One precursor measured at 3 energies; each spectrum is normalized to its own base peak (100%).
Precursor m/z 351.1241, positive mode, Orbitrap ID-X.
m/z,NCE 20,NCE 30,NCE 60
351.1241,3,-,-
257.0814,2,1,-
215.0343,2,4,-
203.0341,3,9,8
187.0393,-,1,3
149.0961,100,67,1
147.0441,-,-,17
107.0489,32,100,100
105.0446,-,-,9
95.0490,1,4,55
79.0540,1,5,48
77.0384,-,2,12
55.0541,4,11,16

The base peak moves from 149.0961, C10H13O+, at the lowest energy to 107.0489, C7H7O+, at the highest.
{"adduct": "[M+H]+", "fragments": "149.0961 C10H13O+; 107.0489 C7H7O+; 95.0490 C6H7O+; 79.0540 C6H7+; 77.0384 C6H5+; 55.0541 C4H7+", "formula": "C21H18O5", "class": "Furanocoumarins", "name": "5-(4-Phenoxybutoxy)psoralen", "smiles": "O=c1ccc2c(OCCCCOc3ccccc3)c3ccoc3cc2o1"}
